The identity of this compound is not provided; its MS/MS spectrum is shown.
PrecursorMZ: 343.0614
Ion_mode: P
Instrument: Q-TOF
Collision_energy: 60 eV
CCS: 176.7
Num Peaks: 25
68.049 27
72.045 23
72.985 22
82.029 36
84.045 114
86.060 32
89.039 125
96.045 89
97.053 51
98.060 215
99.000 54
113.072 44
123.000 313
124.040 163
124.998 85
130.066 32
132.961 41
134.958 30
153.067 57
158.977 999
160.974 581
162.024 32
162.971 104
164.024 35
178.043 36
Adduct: [M+H]+
Formula: C15H16Cl2N2O3
Smiles: N(CCO)(Cc1ccc(Cl)c(Cl)c1)C(=O)c1oc(C)nc1C
